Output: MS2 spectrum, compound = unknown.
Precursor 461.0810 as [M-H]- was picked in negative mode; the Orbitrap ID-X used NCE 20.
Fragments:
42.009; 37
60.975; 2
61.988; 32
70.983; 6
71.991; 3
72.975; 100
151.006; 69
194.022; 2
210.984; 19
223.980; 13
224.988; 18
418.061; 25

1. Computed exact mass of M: 462.0877
2. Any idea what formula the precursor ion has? C19H18ClN6O4S-
3. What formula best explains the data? C19H19ClN6O4S
4. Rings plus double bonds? 13
5. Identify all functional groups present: amide; methoxy; thioether; benzene ring; aryl chloride
6. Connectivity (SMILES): COc1ccc(C=NNC(=O)CSc2nnnn2-c2ccc(Cl)cc2)c(OC)c1OC
